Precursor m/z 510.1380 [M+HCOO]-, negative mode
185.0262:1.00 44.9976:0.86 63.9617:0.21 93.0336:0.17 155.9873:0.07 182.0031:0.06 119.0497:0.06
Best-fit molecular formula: C21H27N3O5S2
Ion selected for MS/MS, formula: C22H28N3O7S2-
Output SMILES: C1CN(c2ccccn2)CCN1C1CS(=O)(=O)CC1S(=O)(=O)c1ccc(OCC)cc1
Compound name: (3R,4S)-3-[(4-ethoxyphenyl)sulfonyl]-4-[4-(2-pyridyl)piperazino]tetrahydro-1H-1lambda~6~-thiophene-1,1-dione
Instrument: Orbitrap ID-X
Which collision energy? NCE 60%
